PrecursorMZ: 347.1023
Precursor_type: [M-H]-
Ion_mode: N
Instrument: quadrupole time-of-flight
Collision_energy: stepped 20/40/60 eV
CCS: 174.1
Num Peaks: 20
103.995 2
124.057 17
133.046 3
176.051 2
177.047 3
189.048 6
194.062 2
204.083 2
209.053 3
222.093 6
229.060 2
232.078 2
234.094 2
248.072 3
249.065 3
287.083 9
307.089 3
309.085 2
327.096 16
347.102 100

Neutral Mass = 348.1097
Formula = C15H16F4N2O3
Rdbe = 7
Smiles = Cc1c(F)cc(C(=O)NCC(F)(F)F)cc1NC(=O)C1CCCO1
Name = N-{3-fluoro-2-methyl-5-[(2,2,2-trifluoroethyl)carbamoyl]phenyl}oxolane-2-carboxamide
